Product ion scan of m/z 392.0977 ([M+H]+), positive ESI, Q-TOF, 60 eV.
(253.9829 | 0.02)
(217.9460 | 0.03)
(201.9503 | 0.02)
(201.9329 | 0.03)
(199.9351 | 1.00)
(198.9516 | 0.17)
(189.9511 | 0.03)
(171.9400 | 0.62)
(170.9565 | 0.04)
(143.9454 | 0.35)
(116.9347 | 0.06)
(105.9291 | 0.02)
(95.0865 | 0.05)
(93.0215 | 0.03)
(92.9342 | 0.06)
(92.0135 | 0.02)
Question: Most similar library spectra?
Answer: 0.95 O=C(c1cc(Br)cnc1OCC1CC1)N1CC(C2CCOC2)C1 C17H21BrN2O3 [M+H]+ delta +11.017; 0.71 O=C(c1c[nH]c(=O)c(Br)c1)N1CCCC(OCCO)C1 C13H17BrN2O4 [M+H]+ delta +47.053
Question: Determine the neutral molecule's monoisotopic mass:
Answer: 391.0895
Question: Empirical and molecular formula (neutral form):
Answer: C18H22BrN3O2
Question: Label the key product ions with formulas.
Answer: 199.9351 C6H3BrNO2+, 198.9516 C6H4BrN2O+, 171.9400 C5H3BrNO+, 143.9454 C4H3BrN+, 95.0865 C7H11+
Question: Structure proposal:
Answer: N#CC1CCC(CNC(=O)c2cc(Br)cnc2OCC2CC2)CC1
